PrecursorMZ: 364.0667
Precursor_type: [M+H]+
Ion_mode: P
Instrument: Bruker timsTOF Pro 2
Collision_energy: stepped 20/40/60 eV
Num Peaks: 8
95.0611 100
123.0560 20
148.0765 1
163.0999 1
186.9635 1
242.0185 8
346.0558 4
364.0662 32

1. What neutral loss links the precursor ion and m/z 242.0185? C6H6N2O
2. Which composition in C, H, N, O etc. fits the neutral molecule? C16H18BrN3O2
3. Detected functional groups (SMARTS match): amide; benzene ring; pyrazole; aryl bromide
4. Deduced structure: Cn1ccc(CC(=O)N2CC(C)(C)Oc3cc(Br)ccc32)n1
5. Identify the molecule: 1-(7-bromo-2,2-dimethyl-3,4-dihydro-2H-1,4-benzoxazin-4-yl)-2-(1-methyl-1H-pyrazol-3-yl)ethan-1-one
